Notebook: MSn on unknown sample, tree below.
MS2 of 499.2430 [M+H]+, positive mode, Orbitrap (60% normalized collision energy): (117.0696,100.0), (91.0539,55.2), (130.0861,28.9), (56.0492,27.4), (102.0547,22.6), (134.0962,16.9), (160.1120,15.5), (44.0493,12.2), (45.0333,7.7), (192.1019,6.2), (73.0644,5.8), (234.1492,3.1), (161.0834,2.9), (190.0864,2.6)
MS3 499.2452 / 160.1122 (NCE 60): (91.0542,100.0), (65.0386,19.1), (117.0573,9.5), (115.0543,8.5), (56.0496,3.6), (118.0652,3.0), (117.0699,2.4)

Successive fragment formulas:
C27H35N2O7+, minus C16H21NO7 gives C11H14N+
1. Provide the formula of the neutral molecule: C27H34N2O7
2. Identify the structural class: Organic acids and derivatives > Carboxylic acids and derivatives > Amino acids, peptides, and analogues
3. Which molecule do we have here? Moexipril
4. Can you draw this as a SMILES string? CCOC(=O)C(CCc1ccccc1)NC(C)C(=O)N1Cc2cc(OC)c(OC)cc2CC1C(=O)O
